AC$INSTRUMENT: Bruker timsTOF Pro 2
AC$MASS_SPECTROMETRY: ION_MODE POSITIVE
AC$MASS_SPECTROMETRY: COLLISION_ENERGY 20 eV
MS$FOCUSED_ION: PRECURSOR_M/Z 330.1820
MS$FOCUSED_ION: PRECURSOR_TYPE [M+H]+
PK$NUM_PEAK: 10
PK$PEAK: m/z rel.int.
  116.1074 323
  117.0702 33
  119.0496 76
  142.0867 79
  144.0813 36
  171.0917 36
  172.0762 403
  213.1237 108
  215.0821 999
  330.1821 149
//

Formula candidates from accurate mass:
C18H23N3O3 (+2.4 ppm), C16H28NO4P (-2.6 ppm), C16H20FN7 (-5.2 ppm); 36 CHNOPSFCl formulas within 10 ppm
From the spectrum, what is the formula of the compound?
C18H23N3O3
Precursor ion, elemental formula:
C18H24N3O3+
Fragment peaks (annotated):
215.0821 C12H11N2O2+, 172.0762 C11H10NO+, 171.0917 C11H11N2+, 142.0867 C7H12NO2+, 116.1074 C6H14NO+
Structure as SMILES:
Cc1ccc(-c2nc(CNC(=O)N3CC(C)OC(C)C3)co2)cc1
